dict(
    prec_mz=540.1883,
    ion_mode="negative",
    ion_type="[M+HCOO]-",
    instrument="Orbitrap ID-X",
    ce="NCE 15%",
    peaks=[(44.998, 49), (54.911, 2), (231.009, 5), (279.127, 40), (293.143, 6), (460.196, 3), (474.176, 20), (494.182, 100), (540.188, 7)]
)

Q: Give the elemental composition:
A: C23H28F3N5O2S
Q: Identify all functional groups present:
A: amide; thioether; benzene ring; piperidine; trifluoromethyl
Q: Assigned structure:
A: CCCNC(=O)C1CCCN(c2ccc(SCC(=O)NCc3ccc(C(F)(F)F)cc3)nn2)C1
